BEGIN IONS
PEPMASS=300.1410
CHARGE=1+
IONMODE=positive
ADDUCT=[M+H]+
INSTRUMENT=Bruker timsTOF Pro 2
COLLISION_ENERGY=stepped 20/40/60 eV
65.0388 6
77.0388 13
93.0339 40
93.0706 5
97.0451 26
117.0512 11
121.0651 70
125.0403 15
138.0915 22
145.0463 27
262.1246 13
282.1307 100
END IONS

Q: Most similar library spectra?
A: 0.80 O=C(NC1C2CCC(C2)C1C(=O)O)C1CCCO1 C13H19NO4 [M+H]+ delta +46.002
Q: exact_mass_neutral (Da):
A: 299.1333
Q: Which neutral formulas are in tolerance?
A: C10H25N3O3S2 (0.0 ppm), C15H19F2NO3 (+1.4 ppm), C13H21F4NS (+2.1 ppm), C18H18FNO2 (+5.2 ppm); 27 CHNOPSFCl formulas within 10 ppm
Q: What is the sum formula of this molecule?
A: C15H19F2NO3
Q: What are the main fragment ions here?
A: 282.1307 C15H18F2NO2+; 121.0651 C8H9O+; 93.0339 C6H5O+
Q: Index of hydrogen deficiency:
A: 6
Q: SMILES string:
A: N(C(=O)C1C2CCC(F)(F)C21)C1C2CCC(C2)C1C(=O)O
